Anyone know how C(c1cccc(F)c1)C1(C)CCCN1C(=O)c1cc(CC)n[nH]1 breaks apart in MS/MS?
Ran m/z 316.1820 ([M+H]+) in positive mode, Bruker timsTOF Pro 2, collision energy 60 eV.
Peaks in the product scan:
+++ [over 30%]:
123.056
++ [5 to 30%]:
108.033, 109.046
+ [up to 5%]:
83.030, 103.055, 115.055, 133.045, 135.061
